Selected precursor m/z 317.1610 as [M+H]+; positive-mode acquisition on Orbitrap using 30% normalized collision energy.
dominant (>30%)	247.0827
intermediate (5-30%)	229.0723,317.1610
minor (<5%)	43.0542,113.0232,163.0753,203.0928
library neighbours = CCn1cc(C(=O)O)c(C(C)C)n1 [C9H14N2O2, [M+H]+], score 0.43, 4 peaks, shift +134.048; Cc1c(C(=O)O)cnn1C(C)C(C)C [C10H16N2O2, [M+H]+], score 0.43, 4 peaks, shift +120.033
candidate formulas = C16H20N4O3 (+0.6 ppm), C11H23F3N4OS (-2.4 ppm), C13H21FN4O4 (-3.0 ppm); 19 CHNOPSFCl formulas within 5 ppm
formula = C16H20N4O3
fragments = 247.0827 C11H11N4O3+; 229.0723 C11H9N4O2+
groups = ester, aniline nitrogen, benzene ring
smiles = CCCCCOC(=O)c1ccc(Nc2nc(=O)[nH]nc2C)cc1
